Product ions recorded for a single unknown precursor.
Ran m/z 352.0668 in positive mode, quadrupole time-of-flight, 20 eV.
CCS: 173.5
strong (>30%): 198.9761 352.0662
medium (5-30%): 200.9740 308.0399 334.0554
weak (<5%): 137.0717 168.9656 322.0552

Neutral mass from [M+H]+: 352.0668 - 1.0073 = 351.0595 Da.
Allowing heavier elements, C15H18BrN3O2 fits at +3.7 ppm (RDBE 8).
My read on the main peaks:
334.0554 C15H17BrN3O+, loss of water (H2O)
308.0399 C13H15BrN3O+, loss of C2H4O
198.9761 C8H8BrO+, loss of C7H11N3O
137.0717 C7H9N2O+, loss of C8H10BrNO
Answer: C15H18BrN3O2, c1(OC)ccc(Br)cc1CNC1CCOC1c1ccn[nH]1
